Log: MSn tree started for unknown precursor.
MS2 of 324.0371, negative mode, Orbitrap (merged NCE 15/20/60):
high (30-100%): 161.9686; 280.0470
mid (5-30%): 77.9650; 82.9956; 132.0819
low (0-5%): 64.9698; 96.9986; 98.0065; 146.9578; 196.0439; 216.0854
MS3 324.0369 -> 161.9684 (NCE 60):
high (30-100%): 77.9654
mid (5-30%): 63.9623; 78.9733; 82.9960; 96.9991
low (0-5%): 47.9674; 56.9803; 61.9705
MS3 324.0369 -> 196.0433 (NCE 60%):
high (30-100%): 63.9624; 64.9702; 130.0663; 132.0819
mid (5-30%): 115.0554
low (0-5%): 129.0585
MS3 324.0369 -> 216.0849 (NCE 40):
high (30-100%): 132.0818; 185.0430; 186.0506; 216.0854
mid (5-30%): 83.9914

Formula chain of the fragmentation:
C14H14NO4S2- -(C10H10O2)-> C4H4NO2S2-
C14H14NO4S2- -(C5H4O2S)-> C9H10NO2S-
{"adduct": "[M-H]-", "formula": "C14H15NO4S2", "smiles": "O=C(O)Cc1ccc(CCNS(=O)(=O)c2ccsc2)cc1"}
